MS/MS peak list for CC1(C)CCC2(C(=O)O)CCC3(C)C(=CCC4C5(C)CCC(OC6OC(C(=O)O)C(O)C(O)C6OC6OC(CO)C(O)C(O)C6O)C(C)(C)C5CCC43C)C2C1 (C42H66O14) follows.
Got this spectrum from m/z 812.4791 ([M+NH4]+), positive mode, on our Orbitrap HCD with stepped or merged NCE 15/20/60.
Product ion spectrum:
intense [above 30% of base peak]	439.3567
moderate [5-30%]	81.0700 85.0283 93.0701 95.0857 107.0858 109.1015 119.0859 121.1014 135.1173 145.0491 149.1330 163.0597 189.1645 191.1791 201.1646 203.1796 205.1949 247.1689 321.0816
